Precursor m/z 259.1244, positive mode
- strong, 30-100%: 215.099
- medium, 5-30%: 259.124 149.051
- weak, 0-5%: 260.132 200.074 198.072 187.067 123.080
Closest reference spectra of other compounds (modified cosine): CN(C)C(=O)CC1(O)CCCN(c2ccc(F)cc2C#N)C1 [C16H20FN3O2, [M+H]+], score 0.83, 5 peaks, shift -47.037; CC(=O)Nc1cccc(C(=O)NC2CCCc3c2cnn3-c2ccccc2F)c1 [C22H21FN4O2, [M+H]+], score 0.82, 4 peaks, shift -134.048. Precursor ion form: [M+H-NH3]+. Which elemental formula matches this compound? C15H18FN3O. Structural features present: amide; aniline nitrogen; nitrile; benzene ring; aryl fluoride. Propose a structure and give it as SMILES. N#Cc1c(F)cccc1N1CCCC(CC(N)=O)CC1. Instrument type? Bruker timsTOF Pro 2. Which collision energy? 20 eV. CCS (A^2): 153.8.
